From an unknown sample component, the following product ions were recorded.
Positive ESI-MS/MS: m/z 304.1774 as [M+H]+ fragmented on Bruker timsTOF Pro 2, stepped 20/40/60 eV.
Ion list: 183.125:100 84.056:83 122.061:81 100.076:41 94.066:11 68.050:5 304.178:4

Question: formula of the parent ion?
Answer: C15H22N5O2+
Question: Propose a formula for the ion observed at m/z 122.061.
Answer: C7H8NO+
Question: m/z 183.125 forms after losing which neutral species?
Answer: C7H7NO
Question: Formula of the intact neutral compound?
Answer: C15H21N5O2
Question: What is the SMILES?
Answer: C1C(OC)CC(c2nncn2C)N1C(=O)c1[nH]c(C)cc1C
Question: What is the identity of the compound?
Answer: 3-[(2S,4R)-1-(3,5-dimethyl-1H-pyrrole-2-carbonyl)-4-methoxypyrrolidin-2-yl]-4-methyl-4H-1,2,4-triazole
